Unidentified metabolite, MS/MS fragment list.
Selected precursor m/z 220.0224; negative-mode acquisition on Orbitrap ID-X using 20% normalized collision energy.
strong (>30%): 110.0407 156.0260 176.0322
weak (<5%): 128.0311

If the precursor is [M-H]-, then M = 220.0224 + 1.0073 = 221.0297 Da.
Against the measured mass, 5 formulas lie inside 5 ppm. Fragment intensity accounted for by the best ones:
C5H11Cl2F2N3 -0.6 ppm, 0%
C14H7NS -1.1 ppm, 0%
C8H6F3NO3 -1.4 ppm, 100%
C11H5F2NO2 +3.8 ppm, 27%
Since C8H6F3NO3 explains more fragment intensity than any rival, it was chosen (-1.4 ppm, RDBE 5).
Given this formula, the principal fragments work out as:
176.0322 C7H5F3NO-, loss of carbon dioxide (CO2)
156.0260 C7H4F2NO-, loss of CHFO2
128.0311 C6H4F2N-, loss of C2HFO3
Fragment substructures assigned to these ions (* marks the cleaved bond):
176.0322 *Cn1cc(C(F)(F)F)ccc1=O
Record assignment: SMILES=O=C(O)Cn1cc(C(F)(F)F)ccc1=O; formula=C8H6F3NO3
